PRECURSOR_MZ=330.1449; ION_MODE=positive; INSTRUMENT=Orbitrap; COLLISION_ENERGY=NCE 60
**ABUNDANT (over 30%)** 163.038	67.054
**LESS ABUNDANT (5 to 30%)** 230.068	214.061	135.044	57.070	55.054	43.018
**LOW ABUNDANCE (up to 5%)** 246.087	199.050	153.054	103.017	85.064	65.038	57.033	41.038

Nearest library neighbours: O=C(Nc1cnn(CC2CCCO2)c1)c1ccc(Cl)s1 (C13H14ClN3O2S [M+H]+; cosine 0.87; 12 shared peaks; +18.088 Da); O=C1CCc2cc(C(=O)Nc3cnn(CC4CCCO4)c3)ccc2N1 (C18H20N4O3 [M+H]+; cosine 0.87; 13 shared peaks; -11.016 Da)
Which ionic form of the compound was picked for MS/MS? [M+H]+
Give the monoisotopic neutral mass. 329.1376
Possible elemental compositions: C17H19N3O4 (+0.2 ppm), C17H25ClFNS (-1.2 ppm), C14H23ClF3NO2 (+2.1 ppm), C20H18F3N (-4.6 ppm); 25 CHNOPSFCl formulas within 5 ppm
Identify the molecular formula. C17H19N3O4
Anyone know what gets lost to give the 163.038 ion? C8H13N3O
Ring/double-bond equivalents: 10
Resolved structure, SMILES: COC(=O)c1ccc(C(=O)Nc2cnn(C3CCOCC3)c2)cc1
